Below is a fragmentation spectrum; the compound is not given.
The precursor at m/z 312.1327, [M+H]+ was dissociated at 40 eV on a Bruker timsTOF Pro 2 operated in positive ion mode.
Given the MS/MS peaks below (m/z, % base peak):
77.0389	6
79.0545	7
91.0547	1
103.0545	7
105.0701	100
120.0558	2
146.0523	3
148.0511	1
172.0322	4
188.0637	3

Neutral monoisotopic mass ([M+H]+): 312.1327 - 1.0073 = 311.1254 Da
Elemental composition C15H16F3N3O (+2.8 ppm, RDBE 8), picked from 35 formulas within 10 ppm.
Main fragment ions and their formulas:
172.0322 C6H4F2N3O+, loss of C9H13F
105.0701 C8H9+, loss of C7H8F3N3O
103.0545 C8H7+, loss of C7H10F3N3O
79.0545 C6H7+, loss of C9H10F3N3O
77.0389 C6H5+, loss of C9H12F3N3O; phenyl
Annotation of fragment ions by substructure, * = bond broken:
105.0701 *C(C)c1ccccc1
103.0545 *C(C)c1ccccc1
79.0545 *c1ccccc1
77.0389 *c1ccccc1
These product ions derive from CC(CC(=O)Nc1cn(C)nc1C(F)(F)F)c1ccccc1, molecular formula C15H16F3N3O.
